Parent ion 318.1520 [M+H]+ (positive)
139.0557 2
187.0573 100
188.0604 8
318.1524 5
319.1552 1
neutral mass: 317.1439
candidate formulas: C9H25FN5O2PS (-1.1 ppm), C15H21F2NO4 (+2.7 ppm), C11H26ClFN3O2P (+3.8 ppm), C11H20FN7OS (+4.1 ppm); 36 CHNOPSFCl formulas within 10 ppm
formula: C15H21F2NO4
fragments: 187.0573 C9H9F2O2+
smiles: COc1ccc(CNCC2CCC(CO)O2)c(OC(F)F)c1
instrument: Bruker timsTOF Pro 2
collision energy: 20 eV
ccs: 170.1
